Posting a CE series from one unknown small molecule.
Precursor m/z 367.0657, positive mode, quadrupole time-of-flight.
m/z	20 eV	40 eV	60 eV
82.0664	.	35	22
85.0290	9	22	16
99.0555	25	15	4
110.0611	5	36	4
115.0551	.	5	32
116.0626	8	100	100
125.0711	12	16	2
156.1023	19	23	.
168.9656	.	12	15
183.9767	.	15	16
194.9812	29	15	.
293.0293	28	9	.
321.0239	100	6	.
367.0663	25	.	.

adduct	[M+H]+
fragments	321.0239 C14H14BrN2O2+, 293.0293 C13H14BrN2O+, 194.9812 C9H8Br+, 183.9767 C7H7BrN+, 168.9656 C7H6Br+, 156.1023 C8H14NO2+, 125.0711 C6H9N2O+, 110.0611 C6H8NO+
formula	C16H19BrN2O3
smiles	CCOC1CC1C(=O)N1CCNC(=O)C1c1ccc(Br)cc1
name	3-(4-bromophenyl)-4-(2-ethoxycyclopropanecarbonyl)piperazin-2-one
